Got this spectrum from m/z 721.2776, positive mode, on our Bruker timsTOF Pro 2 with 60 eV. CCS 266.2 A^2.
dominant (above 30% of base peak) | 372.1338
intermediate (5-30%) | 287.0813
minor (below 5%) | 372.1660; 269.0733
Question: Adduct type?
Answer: [2M+Na]+
Question: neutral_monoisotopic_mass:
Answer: 349.1438
Question: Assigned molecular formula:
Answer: C17H20FN3O4
Question: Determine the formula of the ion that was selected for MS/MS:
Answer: C34H40F2N6NaO8+
